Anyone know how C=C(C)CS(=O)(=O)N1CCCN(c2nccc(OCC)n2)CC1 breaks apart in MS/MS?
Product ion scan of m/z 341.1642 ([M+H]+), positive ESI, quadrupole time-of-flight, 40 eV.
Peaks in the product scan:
       m/z  INTENSITY
   82.0656         44
   83.0733         43
  112.0512         67
  124.0510         31
  126.0667         30
  138.0668         99
  140.0824        100
  150.0667         25
  152.0821         74
  153.0898         53
  154.0970         34
  164.0823         65
  166.0979         73
  178.0979         67
  179.1053         61
  180.1123         44
  192.1122         26
  193.1098         50
  221.1401         83
  341.1655         33
